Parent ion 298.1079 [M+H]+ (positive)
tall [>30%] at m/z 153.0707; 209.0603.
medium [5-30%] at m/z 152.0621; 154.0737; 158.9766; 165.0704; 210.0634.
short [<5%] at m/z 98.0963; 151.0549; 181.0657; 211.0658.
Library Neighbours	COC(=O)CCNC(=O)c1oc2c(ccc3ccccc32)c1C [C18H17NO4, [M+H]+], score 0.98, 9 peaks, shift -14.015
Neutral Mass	297.1001
Candidate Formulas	C17H15NO4 (+1.7 ppm), C14H16FNO5 (-2.1 ppm), C10H12F5N5 (-2.2 ppm); 39 CHNOPSFCl formulas within 10 ppm
Formula	C17H15NO4
Precursor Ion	C17H16NO4+
Rdbe	11
Groups	carboxylic acid, amide, benzene ring, furan
Name	3-({3-methylnaphtho[1,2-b]furan-2-yl}formamido)propanoic acid
Smiles	Cc1c(C(=O)NCCC(=O)O)oc2c1ccc1ccccc12
Instrument	Bruker timsTOF Pro 2
Collision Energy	40 eV
Ccs	169.9
